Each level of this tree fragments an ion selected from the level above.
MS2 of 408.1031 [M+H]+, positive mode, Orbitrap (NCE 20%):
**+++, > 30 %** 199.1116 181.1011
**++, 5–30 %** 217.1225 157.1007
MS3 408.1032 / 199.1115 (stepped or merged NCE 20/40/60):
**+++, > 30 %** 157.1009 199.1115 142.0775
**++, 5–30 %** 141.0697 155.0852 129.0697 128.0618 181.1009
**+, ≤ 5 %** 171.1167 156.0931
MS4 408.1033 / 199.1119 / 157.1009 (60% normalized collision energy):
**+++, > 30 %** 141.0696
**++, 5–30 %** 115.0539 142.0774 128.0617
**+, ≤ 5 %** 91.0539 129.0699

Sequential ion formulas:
C20H23ClNO4S+, minus C6H8ClNO3S gives C14H15O+, minus C2H2O gives C12H13+
{"formula": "C20H22ClNO4S", "smiles": "Cc1ccc2c(c1CCC(=O)O)CCC(NS(=O)(=O)c1ccc(Cl)cc1)C2", "name": "terutroban"}
